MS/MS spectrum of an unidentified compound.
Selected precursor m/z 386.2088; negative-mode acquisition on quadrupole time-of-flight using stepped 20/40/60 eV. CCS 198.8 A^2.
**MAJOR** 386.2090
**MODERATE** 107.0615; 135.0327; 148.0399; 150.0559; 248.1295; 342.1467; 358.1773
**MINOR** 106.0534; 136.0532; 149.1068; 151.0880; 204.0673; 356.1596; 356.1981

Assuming [M-H]-, subtracting the adduct gives 386.2088 + 1.0073 = 387.2161 Da for the neutral.
The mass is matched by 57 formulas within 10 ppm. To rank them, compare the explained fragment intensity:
C21H29N3O4 +0.7 ppm, 100%
C15H30N7O3P +3.4 ppm, 100%
C14H26FN9O3 +4.7 ppm, 100%
C16H30ClN7O2 +2.9 ppm, 99%
Parsimony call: C21H29N3O4 (+0.7 ppm, RDBE 9) beats C15H30N7O3P, which covers the fragments equally but needs more heteroatom kinds.
Peak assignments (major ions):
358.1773 C19H24N3O4-, loss of ethylene (C2H4)
342.1467 C18H20N3O4-, loss of C3H8
248.1295 C14H18NO3-, loss of C7H10N2O
150.0559 C8H8NO2-, loss of C13H20N2O2
148.0399 C8H6NO2-, loss of C13H22N2O2
107.0615 C6H7N2-, loss of C15H21NO4
Output: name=(2S,3S)-N-[(4-ethoxy-3-methoxyphenyl)methyl]-2-[1-(propan-2-yl)-1H-pyrazol-5-yl]oxolane-3-carboxamide; formula=C21H29N3O4; smiles=CCOc1ccc(CNC(=O)C2CCOC2c2ccnn2C(C)C)cc1OC
Be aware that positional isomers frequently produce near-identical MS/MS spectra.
